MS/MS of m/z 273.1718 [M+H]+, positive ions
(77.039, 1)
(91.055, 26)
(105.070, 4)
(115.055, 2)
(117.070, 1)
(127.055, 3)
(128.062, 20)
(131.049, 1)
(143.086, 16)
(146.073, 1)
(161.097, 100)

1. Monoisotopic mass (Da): 272.1637
2. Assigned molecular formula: C15H20N4O
3. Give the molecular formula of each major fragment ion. 161.097 C11H13O+, 143.086 C11H11+, 128.062 C10H8+, 127.055 C10H7+
4. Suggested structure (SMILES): CC(NC(=O)c1ccccc1C(C)(C)C)c1nc[nH]n1
5. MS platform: Bruker timsTOF Pro 2
6. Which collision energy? 20/40/60 eV combined
7. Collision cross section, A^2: 167.9
